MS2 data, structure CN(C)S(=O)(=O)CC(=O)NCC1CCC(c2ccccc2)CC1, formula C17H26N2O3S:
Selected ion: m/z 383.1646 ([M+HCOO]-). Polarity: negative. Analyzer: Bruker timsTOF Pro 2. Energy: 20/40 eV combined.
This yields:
**>30%** 244.132 / 337.160
**5-30%** 78.985 / 122.027 / 292.101
**<5%** 216.138 / 245.144 / 292.096
Ion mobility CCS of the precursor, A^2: 194.2
